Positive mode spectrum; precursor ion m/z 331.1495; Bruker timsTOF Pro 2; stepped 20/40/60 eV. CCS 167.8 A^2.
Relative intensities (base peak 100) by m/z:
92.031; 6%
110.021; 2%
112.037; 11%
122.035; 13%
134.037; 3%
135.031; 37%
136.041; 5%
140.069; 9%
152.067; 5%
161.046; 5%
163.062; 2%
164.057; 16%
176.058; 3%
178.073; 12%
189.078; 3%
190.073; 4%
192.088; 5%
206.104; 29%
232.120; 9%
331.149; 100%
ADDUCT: [M+H]+
NEUTRAL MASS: 330.1416
PRECURSOR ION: C13H18F3N6O+
FRAGMENTS: 206.104 C9H12N5O+, 178.073 C7H8N5O+, 164.057 C6H6N5O+, 135.031 C5H3N4O+, 112.037 C3H5F3N+
FORMULA: C13H17F3N6O
RDBE: 7
GROUPS: tertiary amine, pyrazole, pyrimidine, trifluoromethyl
SMILES: CC1CN(CC(F)(F)F)CCN(c2nc(=O)c3cn[nH]c3[nH]2)C1
